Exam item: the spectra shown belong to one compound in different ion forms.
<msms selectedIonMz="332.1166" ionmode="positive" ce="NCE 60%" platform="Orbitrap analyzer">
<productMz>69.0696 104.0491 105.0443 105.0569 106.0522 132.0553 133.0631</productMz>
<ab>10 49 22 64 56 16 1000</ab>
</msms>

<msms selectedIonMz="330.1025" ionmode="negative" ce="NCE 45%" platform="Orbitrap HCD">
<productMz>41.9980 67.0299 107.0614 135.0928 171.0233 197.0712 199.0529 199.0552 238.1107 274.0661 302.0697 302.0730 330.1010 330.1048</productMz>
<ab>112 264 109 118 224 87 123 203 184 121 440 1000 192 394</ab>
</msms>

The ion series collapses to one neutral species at 331.1093 from 332.1166 as [M+H]+, 331.1098 from 330.1025 as [M-H]-.
{"formula": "C15H17N5O2S", "fragments": "from the [M+H]+ precursor, 133.0631 C7H7N3+; 106.0522 C6H6N2+; 105.0569 C7H7N+; 104.0491 C7H6N+", "smiles": "O=S(=O)(Nc1cccc2cn[nH]c12)c1ccnn1CC1CCC1"}
